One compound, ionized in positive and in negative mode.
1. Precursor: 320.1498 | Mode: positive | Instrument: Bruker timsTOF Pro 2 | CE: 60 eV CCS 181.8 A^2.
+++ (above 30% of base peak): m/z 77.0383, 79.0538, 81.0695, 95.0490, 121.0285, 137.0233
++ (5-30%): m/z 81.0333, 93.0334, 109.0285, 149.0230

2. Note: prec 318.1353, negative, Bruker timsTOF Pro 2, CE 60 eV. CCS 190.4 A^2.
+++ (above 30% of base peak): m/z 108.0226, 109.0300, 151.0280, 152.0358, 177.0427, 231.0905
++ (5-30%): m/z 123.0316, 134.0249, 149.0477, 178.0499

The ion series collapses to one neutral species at 319.1425 from 320.1498 as [M+H]+; 319.1426 from 318.1353 as [M-H]-.
1. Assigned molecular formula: C17H21NO5
2. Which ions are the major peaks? from the [M+H]+ precursor, 137.0233 C7H5O3+, 95.0490 C6H7O+, 81.0695 C6H9+, 79.0538 C6H7+, 77.0383 C6H5+
3. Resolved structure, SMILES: OC(=O)COc1ccc(C(=O)NC2CC=CCC2)cc1OCC
